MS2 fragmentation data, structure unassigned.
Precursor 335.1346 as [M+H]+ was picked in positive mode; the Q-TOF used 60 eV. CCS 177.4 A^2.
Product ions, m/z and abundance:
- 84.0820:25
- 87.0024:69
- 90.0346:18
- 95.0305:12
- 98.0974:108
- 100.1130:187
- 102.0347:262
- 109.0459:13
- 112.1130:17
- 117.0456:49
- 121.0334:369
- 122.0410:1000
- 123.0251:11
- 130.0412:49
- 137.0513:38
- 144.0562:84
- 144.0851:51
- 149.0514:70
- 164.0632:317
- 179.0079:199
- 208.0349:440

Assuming [M+H]+, subtracting the adduct gives 335.1346 - 1.0073 = 334.1273 Da for the neutral.
Of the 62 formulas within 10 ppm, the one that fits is C16H19FN4OS (+2.9 ppm, RDBE 9).
Here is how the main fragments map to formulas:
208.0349 C9H7FN3S+, loss of C7H13NO
179.0079 C8H4FN2S+, loss of C8H16N2O
164.0632 C8H7FN3+, loss of C8H13NOS
144.0851 C7H14NS+, loss of C9H6FN3O
100.1130 C6H14N+, loss of C10H6FN3OS
98.0974 C6H12N+, loss of C10H8FN3OS
Suggested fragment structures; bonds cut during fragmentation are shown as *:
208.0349 *CSc1nnc(-c2ccccc2F)[nH]1
164.0632 *c1nnc(-c2ccccc2F)[nH]1
100.1130 *N1CCCCCC1
98.0974 *N1CCCCCC1
Confirmed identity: 1-(azepan-1-yl)-2-{[5-(2-fluorophenyl)-4H-1,2,4-triazol-3-yl]sulfanyl}ethan-1-one, C16H19FN4OS, C(=O)(CSc1nnc(-c2ccccc2F)[nH]1)N1CCCCCC1
